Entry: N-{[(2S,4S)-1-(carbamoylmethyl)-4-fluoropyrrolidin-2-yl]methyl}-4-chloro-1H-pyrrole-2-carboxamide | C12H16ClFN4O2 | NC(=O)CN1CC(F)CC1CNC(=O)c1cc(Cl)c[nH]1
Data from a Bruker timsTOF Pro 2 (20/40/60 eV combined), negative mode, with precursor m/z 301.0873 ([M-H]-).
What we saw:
small: 256.064. medium: 143.002,155.001,220.065,236.059,238.075,264.055,284.061. large: 99.996,281.081,301.088.
